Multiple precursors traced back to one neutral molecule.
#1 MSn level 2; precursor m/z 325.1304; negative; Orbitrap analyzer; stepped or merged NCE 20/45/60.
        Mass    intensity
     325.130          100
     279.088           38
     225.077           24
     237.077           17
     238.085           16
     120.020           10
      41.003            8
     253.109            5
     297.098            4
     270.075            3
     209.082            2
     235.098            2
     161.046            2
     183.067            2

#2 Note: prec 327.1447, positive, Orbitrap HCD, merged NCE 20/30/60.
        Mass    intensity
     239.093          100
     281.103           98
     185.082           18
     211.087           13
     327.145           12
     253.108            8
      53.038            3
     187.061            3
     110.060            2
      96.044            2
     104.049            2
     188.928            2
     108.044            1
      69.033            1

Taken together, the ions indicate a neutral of 326.1377 from 325.1304 as [M-H]-, 326.1374 from 327.1447 as [M+H]+.
- Anyone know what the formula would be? C17H18N4O3
- Label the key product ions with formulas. from the [M-H]- precursor, 279.088 C15H11N4O2-; 253.109 C14H13N4O-; 237.077 C13H9N4O-; 225.077 C12H9N4O-; 41.003 C2HO-
- Compound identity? ethyl 3-(5-methyl-7-oxo-2-phenyl-4,7-dihydro[1,2,4]triazolo[1,5-a]pyrimidin-6-yl)propanoate
- SMILES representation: CCOC(=O)CCc1c(C)nc2nc(-c3ccccc3)[nH]n2c1=O
